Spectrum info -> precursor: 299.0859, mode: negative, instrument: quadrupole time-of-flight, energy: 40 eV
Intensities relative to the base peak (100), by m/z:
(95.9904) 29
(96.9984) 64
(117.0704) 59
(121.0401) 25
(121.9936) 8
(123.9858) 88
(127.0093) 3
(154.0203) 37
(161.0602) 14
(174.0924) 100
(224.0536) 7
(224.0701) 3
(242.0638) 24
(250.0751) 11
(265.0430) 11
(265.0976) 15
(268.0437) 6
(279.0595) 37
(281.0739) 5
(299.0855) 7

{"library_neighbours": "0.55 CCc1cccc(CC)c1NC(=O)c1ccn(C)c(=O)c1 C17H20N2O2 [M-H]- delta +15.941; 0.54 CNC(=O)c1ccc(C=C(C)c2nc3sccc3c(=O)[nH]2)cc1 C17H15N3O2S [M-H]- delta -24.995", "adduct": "[M-H]-", "candidate_formulas": "C16H16N2O2S (-0.2 ppm), C8H18ClFN6OS (-1.2 ppm), C10H21ClN2O4S (+7.1 ppm); 47 CHNOPSFCl formulas within 10 ppm", "formula": "C16H16N2O2S", "groups": "amide; benzene ring; thiophene", "smiles": "CNC(=O)c1ccsc1NC(=O)c1ccc2c(c1)CCC2"}
